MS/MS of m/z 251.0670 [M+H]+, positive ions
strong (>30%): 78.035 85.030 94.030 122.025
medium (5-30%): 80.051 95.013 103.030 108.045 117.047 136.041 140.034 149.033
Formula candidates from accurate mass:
C12H14N2S2 (-0.5 ppm), C11H10N2O5 (+3.0 ppm), C14H9F3O (-3.3 ppm); 25 CHNOPSFCl formulas within 10 ppm
Chemical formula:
C11H10N2O5
Fragmentation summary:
122.025 C6H4NO2+; 85.030 C4H5O2+; 78.035 C5H4N+
Which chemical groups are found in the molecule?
carboxylic acid, lactone, amide, pyridine
Proposed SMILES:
O=C1CC(NC(=O)c2ccc(C(=O)O)cn2)CO1
MS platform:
Bruker timsTOF Pro 2
CE:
60 eV
Collision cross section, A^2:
153.7
